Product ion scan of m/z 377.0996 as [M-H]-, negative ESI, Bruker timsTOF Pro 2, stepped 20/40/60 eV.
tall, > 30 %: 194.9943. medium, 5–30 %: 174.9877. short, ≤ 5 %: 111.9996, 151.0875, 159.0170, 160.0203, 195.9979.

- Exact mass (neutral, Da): 378.1070
- Parent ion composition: C15H17ClF3N4O2-
- Assign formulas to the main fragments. 194.9943 C6H3ClF3N2-; 174.9877 C6H2ClF2N2-; 159.0170 C6H2F3N2-
- Elemental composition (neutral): C15H18ClF3N4O2
- Substructure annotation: amide; pyridine; piperidine; trifluoromethyl; aryl chloride
- Best-matching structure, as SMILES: NC(=O)C1CCCCN1C(=O)CCNc1ncc(C(F)(F)F)cc1Cl
